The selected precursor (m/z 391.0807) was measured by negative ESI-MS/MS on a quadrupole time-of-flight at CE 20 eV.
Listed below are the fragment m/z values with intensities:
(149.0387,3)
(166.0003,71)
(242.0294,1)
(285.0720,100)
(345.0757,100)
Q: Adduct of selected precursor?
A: [M+HCOO]-
Q: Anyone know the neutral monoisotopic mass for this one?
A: 346.0821
Q: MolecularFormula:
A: C14H19FN2O3S2
Q: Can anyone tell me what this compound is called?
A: 2-(4-fluorophenyl)-N-[2-(thiomorpholine-4-sulfonyl)ethyl]acetamide
Q: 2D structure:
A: O=C(Cc1ccc(F)cc1)NCCS(=O)(=O)N1CCSCC1
